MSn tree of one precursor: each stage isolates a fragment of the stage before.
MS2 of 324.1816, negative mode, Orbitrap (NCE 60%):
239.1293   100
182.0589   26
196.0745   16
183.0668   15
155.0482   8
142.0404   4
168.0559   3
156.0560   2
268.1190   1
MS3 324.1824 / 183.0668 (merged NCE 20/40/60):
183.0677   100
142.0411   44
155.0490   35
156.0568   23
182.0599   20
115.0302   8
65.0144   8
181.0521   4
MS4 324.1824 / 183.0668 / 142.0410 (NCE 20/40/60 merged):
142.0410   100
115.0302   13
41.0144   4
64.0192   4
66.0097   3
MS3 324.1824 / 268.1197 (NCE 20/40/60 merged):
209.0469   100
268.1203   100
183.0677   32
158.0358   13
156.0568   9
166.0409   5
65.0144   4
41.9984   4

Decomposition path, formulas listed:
C18H22N5O-, minus C8H15NO gives C10H7N4-, minus C2H3N gives C8H4N3-
C18H22N5O-, minus C4H8 gives C14H14N5O-
Adduct: [M-H]-
Formula: C18H23N5O
Smiles: CCCNC(=O)c1c(N)n(CC(C)C)c2nc3ccccc3nc12
